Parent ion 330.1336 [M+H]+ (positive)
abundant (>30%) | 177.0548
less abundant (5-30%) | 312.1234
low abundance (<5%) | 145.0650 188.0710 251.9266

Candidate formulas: C18H19NO5 (0.0 ppm), C9H21FN5O5P (-0.3 ppm), C16H21F2NO2S (+0.7 ppm), C13H20ClN5O3 (+2.6 ppm), C12H28NO3PS2 (+4.6 ppm); 24 CHNOPSFCl formulas within 5 ppm
From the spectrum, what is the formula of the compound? C18H19NO5
RDBE: 10
Class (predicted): Phenylpropanoids and polyketides > Cinnamic acids and derivatives > Hydroxycinnamic acids and derivatives
2D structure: COc1cc(C=CC(=O)NCC(O)c2ccc(O)cc2)ccc1O
Best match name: N-Feruloyloctopamine
Instrument: Orbitrap ID-X
CE: 15% (normalized)
